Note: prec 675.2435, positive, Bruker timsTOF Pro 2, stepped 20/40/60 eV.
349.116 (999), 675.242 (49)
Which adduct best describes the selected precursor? [2M+Na]+. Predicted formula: C18H18N2O4. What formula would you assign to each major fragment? 349.116 C18H18N2NaO4+.
